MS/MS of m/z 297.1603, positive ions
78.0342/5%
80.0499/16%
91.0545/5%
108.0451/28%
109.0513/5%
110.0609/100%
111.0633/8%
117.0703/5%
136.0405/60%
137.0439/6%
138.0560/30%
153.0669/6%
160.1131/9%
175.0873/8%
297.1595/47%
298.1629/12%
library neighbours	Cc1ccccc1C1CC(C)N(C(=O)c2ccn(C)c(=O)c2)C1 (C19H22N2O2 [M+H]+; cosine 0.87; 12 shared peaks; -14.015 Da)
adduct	[M+H]+
formula	C18H20N2O2
diagnostic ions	91.0545 = benzyl/tropylium
smiles	Cn1ccc(C(=O)N2CCC(c3ccccc3)CC2)cc1=O
instrument	Bruker timsTOF Pro 2
collision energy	40 eV
ccs	178.8
